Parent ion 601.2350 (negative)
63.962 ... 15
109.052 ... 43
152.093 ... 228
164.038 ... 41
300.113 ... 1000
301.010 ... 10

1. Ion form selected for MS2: [2M-H]-
2. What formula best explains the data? C11H19N5O3S
3. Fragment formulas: 300.113 C11H18N5O3S-, 164.038 C5H10NO3S-, 109.052 C4H5N4-
4. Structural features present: sulfonamide; piperazine
5. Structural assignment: C1COCC1CS(=O)(=O)N1CCN(c2nc[nH]n2)CC1
6. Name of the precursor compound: 1-[(oxolan-3-yl)methanesulfonyl]-4-(1H-1,2,4-triazol-3-yl)piperazine
7. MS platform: Bruker timsTOF Pro 2
8. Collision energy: stepped 20/40/60 eV
9. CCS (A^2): 249.8
